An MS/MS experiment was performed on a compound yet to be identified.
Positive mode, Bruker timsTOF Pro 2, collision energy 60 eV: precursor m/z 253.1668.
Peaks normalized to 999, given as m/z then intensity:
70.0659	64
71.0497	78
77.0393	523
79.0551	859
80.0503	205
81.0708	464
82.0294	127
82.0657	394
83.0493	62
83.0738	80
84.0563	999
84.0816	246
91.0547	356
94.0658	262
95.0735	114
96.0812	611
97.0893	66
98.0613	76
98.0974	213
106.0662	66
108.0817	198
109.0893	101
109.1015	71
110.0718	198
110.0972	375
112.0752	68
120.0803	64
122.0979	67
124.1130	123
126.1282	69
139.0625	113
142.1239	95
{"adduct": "[M+H]+", "formula": "C12H20N4O2", "groups": "amide; alcohol; piperidine", "smiles": "n1(C)nncc1C(=O)N1CCCC(CC)(CO)C1"}
